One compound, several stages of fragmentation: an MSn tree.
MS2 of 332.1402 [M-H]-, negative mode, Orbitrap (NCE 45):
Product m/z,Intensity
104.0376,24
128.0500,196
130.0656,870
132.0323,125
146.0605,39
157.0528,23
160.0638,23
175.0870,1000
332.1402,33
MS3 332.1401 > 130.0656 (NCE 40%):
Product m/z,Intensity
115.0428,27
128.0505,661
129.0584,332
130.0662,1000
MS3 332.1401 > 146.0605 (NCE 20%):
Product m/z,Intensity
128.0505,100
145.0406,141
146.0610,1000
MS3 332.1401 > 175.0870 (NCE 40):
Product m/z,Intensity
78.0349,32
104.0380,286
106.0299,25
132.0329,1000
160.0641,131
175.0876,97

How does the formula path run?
C20H18N3O2- -(C11H10N2O2)-> C9H8N-
C20H18N3O2- -(C11H10N2O)-> C9H8NO-
C20H18N3O2- -(C10H7NO)-> C10H11N2O-
Formula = C20H19N3O2
Smiles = CC(C)c1nc2cc(NC(=O)Cc3c[nH]c4ccccc34)ccc2o1
